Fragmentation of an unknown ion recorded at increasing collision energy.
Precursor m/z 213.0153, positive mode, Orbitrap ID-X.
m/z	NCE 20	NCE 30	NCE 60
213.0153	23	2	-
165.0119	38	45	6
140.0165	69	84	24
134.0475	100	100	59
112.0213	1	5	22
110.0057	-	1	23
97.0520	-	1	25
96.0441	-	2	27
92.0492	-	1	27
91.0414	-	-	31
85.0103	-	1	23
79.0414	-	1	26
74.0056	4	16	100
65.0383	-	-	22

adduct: [M+H]+
fragments: 165.0119 C7H5N2OS+, 140.0165 C6H6NOS+, 112.0213 C5H6NS+, 110.0057 C5H4NS+, 92.0492 C6H6N+, 91.0414 C6H5N+, 74.0056 C2H4NS+
formula: C8H8N2OS2
smiles: CSC1=N[S+]([O-])c2ccccc2N1
